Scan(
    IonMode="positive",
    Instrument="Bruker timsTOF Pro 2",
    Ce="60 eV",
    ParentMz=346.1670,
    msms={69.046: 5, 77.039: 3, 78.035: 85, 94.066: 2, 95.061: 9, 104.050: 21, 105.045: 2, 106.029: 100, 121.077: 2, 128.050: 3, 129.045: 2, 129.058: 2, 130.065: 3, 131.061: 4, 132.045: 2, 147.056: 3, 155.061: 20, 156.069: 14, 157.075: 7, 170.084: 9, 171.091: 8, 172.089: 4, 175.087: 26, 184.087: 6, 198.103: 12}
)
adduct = [M+H]+
formula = C20H19N5O
smiles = O=C(c1ccncc1)N1CCN(c2ccnc(-c3ccccc3)n2)CC1
